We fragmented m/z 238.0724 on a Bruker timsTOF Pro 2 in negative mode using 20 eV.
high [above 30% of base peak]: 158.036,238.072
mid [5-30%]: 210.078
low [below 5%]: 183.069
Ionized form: [M-H]-. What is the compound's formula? C12H9N5O. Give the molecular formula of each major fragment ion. 210.078 C11H8N5-, 158.036 C8H4N3O-. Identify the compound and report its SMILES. c1nccc(C(=O)Nc2nc3ccccc3[nH]2)n1.
